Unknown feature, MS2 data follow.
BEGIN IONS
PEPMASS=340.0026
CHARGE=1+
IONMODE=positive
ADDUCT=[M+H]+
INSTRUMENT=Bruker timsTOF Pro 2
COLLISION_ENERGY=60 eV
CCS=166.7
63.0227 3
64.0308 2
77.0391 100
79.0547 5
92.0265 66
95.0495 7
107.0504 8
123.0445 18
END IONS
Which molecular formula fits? C10H8F3N3O3S2
Detected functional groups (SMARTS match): methoxy, aniline nitrogen, sulfonamide, benzene ring, trifluoromethyl
Structure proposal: FC(F)(F)c1nnc(NS(=O)(=O)c2ccc(OC)cc2)s1
